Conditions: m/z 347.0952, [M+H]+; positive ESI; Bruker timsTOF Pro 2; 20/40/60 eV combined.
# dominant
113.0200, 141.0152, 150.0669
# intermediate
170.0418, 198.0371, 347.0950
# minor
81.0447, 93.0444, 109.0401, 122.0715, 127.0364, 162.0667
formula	C16H12F2N4O3
fragments	198.0371 C9H6F2NO2+, 170.0418 C8H6F2NO+, 162.0667 C8H8N3O+, 141.0152 C7H3F2O+, 113.0200 C6H3F2+
groups	amide, benzene ring, pyridine, aryl fluoride
smiles	Cc1noc2ncc(NC(=O)CNC(=O)c3cc(F)cc(F)c3)cc12
